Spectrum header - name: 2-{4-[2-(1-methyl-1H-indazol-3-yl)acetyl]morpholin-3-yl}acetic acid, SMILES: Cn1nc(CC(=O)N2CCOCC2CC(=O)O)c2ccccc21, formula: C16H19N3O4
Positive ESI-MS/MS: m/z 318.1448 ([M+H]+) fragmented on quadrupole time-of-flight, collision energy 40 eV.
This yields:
145.0764 -> 999, 86.0599 -> 179, 173.0713 -> 68, 118.0647 -> 37, 91.0543 -> 21, 216.1124 -> 20
CCS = 173.7
